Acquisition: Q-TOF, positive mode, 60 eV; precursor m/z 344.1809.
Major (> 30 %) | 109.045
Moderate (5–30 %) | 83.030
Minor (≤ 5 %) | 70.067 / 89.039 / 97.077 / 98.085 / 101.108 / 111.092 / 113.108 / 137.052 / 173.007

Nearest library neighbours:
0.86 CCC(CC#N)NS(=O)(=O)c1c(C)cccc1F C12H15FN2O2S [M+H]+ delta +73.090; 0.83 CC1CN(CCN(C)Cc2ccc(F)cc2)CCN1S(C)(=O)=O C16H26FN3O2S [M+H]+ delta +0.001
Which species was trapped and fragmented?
[M+H]+
Which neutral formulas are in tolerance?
C13H27F2N3O3S (-1.4 ppm), C16H26FN3O2S (+1.9 ppm), C14H28F2NO4P (+3.6 ppm), C11H21N9O4 (+5.8 ppm), C18H24F3NO2 (-6.7 ppm); 42 CHNOPSFCl formulas within 10 ppm
Best-fit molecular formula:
C16H26FN3O2S
Which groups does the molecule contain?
tertiary amine, sulfonamide, benzene ring, piperazine, aryl fluoride
Give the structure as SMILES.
N1(CC(C)CNS(=O)(=O)c2cc(C)cc(F)c2)CCN(C)CC1
